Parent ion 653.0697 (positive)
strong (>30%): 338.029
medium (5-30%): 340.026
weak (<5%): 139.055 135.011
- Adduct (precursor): [2M+Na]+
- Monoisotopic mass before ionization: 315.0399
- Molecular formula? C13H14FNO3S2
- Label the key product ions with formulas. 139.055 C8H8FO+
- Assigned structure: COc1ccc(F)cc1CS(=O)(=O)Cc1csc(C)n1
- Which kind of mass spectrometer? Bruker timsTOF Pro 2
- Which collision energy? stepped 20/40/60 eV
- CCS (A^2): 235.5
